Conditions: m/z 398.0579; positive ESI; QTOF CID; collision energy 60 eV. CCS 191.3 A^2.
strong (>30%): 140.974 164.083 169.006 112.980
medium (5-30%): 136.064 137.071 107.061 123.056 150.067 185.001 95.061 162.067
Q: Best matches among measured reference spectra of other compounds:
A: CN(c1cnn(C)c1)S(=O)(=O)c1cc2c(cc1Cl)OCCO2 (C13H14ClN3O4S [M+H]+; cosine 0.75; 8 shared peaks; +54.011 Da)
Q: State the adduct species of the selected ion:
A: [M+H]+
Q: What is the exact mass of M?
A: 397.0499
Q: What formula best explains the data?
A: C16H16ClN3O5S
Q: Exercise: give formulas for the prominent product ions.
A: 169.006 C8H6ClO2+; 164.083 C8H10N3O+; 140.974 C6H2ClO2+
Q: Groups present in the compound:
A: sulfonamide, benzene ring, pyrimidine, aryl chloride
Q: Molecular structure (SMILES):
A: Cn1cnc2c(c1=O)CCN(S(=O)(=O)c1cc3c(cc1Cl)OCCO3)C2
